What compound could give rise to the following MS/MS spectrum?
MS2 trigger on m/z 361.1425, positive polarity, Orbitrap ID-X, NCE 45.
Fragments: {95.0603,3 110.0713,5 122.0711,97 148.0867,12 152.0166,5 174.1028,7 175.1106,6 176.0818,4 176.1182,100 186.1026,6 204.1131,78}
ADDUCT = [M+H]+
FORMULA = C18H21ClN4O2
SMILES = COc1ccc(Cl)cc1NC(=O)C1CCN(c2ccc(C)nn2)CC1
